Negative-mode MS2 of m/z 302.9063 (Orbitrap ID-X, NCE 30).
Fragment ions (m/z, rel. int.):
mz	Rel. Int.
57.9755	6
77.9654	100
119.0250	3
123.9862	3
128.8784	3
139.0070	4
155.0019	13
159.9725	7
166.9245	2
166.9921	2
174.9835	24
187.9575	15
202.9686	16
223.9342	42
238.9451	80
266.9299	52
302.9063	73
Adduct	[M-H]-
Formula	C6H6Cl2N2O4S2
Smiles	c1(S(N)(=O)=O)cc(Cl)c(Cl)c(S(N)(=O)=O)c1
Name	dichlorphenamide
